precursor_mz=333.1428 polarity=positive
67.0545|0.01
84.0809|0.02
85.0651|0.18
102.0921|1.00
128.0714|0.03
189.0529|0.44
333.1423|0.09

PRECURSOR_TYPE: [M+H]+
Formulas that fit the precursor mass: C11H25ClN2O7 (+1.5 ppm), C15H19F3N2O3 (+2.2 ppm), C20H25ClS (-3.1 ppm), C13H24N4O2S2 (+4.4 ppm); 61 CHNOPSFCl formulas within 10 ppm
Candidate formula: C15H19F3N2O3
Top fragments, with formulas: 189.0529 C9H8F3O+, 102.0921 C5H12NO+, 85.0651 C5H9O+
What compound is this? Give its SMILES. COc1ccc(C(NC(=O)NCC2CCCO2)C(F)(F)F)cc1
Instrument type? Bruker timsTOF Pro 2
Energy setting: 20 eV
CCS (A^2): 172.5
